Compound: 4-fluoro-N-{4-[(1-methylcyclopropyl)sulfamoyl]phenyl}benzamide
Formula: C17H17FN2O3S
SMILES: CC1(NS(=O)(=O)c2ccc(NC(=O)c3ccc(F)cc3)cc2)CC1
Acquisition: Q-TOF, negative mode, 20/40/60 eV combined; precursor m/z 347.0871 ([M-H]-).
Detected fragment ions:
Tall, over 30%: 213.0598; 347.0878 [C17H16FN2O3S-]. Medium, 5 to 30%: 118.0293 [C7H4NO-]; 229.0543. Short, up to 5%: 95.0297 [C6H4F-]; 117.0214 [C7H3NO-].
